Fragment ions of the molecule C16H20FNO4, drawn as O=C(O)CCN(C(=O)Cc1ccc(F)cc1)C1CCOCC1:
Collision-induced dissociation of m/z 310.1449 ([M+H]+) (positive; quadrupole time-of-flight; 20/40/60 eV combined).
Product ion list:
  109.045=100
  174.113=80
  114.091=34
  208.077=26
  292.135=18
  226.088=17
  310.145=12
  102.055=10
  85.065=9
  70.065=9
  90.055=8
  83.029=6
Ion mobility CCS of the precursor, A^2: 168.0
